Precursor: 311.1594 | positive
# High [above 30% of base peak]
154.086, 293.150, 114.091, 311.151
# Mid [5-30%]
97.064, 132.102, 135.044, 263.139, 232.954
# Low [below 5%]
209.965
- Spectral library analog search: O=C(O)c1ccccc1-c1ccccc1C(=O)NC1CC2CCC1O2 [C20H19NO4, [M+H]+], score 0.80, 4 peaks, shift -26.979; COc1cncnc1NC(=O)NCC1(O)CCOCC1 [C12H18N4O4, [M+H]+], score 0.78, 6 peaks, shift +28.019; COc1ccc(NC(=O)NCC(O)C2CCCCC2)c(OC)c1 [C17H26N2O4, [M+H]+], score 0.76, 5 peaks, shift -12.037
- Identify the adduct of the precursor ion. [M+H]+
- What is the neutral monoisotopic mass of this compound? 310.1529
- Formula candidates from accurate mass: C16H23FN2OS (+2.0 ppm), C15H22N2O5 (-2.4 ppm), C11H18F4N6 (-2.5 ppm), C14H28FO2PS (-3.4 ppm); 12 CHNOPSFCl formulas within 5 ppm
- Candidate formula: C15H22N2O5
- What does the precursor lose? H2O (water) to 293.150
- Proposed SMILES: COc1ccc(NC(=O)NCC2(O)CCOCC2)c(OC)c1
- Instrument: Orbitrap ID-X
- CE: NCE 20
